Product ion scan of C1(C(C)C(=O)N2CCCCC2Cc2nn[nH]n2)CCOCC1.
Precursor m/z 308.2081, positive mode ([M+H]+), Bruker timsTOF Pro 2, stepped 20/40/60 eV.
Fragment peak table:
m/z 83.050 30; 84.081 29; 95.086 3; 97.066 23; 113.097 3; 140.119 14; 141.092 11; 168.125 100; 238.181 8; 308.209 11.
